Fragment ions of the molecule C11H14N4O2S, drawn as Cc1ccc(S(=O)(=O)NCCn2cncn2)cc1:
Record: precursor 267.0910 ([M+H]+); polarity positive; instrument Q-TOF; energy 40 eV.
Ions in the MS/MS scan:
91.0549 999 C7H7+
70.0403 84 C2H4N3+
155.0171 66 C7H7O2S+
65.0389 31
